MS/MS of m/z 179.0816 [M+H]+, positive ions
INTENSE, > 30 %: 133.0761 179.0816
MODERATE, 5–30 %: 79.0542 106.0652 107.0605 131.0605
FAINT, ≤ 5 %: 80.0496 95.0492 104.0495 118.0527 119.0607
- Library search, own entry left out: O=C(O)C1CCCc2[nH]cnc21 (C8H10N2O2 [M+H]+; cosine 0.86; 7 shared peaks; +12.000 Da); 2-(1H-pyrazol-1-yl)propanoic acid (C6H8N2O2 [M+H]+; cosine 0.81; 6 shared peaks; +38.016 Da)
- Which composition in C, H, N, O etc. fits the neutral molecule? C9H10N2O2
- Assigned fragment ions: 133.0761 C8H9N2+; 131.0605 C8H7N2+; 119.0607 C7H7N2+; 118.0527 C7H6N2+; 107.0605 C6H7N2+; 106.0652 C7H8N+
- What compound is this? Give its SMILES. C1c2cncnc2CCC1C(=O)O
- Instrument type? Orbitrap ID-X, MSn scans merged into one pseudo-MS2
- CE: merged NCE 20/40/45/60
